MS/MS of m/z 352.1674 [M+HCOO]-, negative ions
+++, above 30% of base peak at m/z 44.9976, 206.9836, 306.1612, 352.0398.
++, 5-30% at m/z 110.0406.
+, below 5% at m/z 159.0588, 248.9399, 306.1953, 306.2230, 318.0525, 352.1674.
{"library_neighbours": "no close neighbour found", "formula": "C16H22FN3O2", "instrument": "Orbitrap ID-X", "collision_energy": "NCE 15%"}
